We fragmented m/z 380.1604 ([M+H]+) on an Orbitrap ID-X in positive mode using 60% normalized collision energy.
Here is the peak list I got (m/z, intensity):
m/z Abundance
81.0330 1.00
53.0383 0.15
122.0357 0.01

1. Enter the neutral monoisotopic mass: 379.1532
2. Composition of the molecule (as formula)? C21H21N3O4
3. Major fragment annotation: 81.0330 C5H5O+; 53.0383 C4H5+
4. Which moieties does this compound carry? amide, methoxy, nitrile, benzene ring, furan
5. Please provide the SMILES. c1(OC)ccccc1OCC(=O)Nc1c(C#N)c(C)c(C)n1Cc1ccco1
